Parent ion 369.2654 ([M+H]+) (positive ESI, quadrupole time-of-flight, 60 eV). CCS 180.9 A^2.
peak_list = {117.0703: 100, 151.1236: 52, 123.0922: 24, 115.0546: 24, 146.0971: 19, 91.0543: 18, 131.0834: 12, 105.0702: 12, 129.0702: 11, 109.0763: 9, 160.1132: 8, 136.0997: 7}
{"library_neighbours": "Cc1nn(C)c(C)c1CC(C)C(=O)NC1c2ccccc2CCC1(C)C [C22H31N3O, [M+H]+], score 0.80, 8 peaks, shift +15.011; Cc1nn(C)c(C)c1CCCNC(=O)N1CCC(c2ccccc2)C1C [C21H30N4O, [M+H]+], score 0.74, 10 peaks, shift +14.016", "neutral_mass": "368.2576", "candidate_formulas": "C22H32N4O (+1.4 ppm), C21H36O5 (+5.0 ppm), C15H29FN10 (+5.6 ppm); 23 CHNOPSFCl formulas within 10 ppm", "formula": "C22H32N4O", "fragments": "151.1236 C9H15N2+; 146.0971 C10H12N+; 123.0922 C7H11N2+; 117.0703 C9H9+; 115.0546 C9H7+", "diagnostic_ions": "91.0543 = benzyl/tropylium", "smiles": "Cc1nn(C)c(C)c1CC(C)NC(=O)N1CCc2ccccc2C(C)(C)C1"}
